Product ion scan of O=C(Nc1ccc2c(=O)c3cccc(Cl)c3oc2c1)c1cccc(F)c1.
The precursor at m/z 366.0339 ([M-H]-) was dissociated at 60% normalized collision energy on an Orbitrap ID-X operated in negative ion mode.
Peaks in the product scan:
|MZ|Relative intensity|
|:-:|:-:|
|41.9979|100|
|75.0232|61|
|95.0293|98|
|226.0049|11|
|244.9991|49|
|269.9943|65|
